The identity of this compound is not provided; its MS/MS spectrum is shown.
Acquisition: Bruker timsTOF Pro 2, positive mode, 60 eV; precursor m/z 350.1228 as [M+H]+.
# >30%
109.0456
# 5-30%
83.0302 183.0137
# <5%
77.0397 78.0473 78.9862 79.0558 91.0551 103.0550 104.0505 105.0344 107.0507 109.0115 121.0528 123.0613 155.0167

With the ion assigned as [M+H]+, the free molecule has mass 350.1228 - 1.0073 = 349.1155.
80 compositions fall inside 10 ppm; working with C18H20FNO3S (+2.1 ppm; RDBE 9).
Observed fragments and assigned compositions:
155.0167 C7H7O2S+, loss of C11H14FNO
109.0456 C7H6F+, loss of C11H15NO3S; fluorobenzyl
Parts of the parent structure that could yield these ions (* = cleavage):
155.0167 *c1cccc(S(C)(=O)=O)c1
This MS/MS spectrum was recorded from CC(C)(CNC(=O)c1cccc(S(C)(=O)=O)c1)c1ccccc1F, which has the formula C18H20FNO3S.
